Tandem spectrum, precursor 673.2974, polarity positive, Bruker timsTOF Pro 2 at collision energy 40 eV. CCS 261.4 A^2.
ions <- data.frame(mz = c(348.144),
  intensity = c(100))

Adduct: [2M+Na]+
Formula: C17H19N5O2
